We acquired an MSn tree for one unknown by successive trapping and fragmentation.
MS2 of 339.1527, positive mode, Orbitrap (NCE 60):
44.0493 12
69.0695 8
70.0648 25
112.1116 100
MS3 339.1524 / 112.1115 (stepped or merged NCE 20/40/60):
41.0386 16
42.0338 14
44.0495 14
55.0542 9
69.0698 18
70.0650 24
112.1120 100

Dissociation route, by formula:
C20H23N2OS+, minus C13H9NOS gives C7H14N+
1. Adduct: [M+H]+
2. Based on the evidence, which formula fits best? C20H22N2OS
3. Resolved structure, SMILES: CC1CCN(CC(=O)N2c3ccccc3Sc3ccccc32)CC1
